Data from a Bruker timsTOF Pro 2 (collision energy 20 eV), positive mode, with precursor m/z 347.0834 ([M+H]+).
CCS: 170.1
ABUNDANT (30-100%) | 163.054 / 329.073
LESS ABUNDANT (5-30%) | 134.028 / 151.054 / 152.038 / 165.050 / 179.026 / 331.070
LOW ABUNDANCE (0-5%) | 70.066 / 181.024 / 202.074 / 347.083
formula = C14H19ClN2O4S
smiles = O=C(O)C(CNS(=O)(=O)N1CCCC1)Cc1ccc(Cl)cc1
